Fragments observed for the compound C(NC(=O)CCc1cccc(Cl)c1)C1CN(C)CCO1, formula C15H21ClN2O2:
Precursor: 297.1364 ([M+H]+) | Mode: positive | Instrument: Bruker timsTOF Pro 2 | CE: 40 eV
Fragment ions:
139.0312/0.81 "C8H8Cl+"
131.1183/0.26 "C6H15N2O+"
125.0156/0.16 "C7H6Cl+"
114.0915/1.00 "C6H12NO+"
103.0546/0.30 "C8H7+"
102.0919/0.07 "C5H12NO+"
88.0760/0.18 "C4H10NO+"
86.0965/0.11 "C5H12N+"
Collision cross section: 160.7
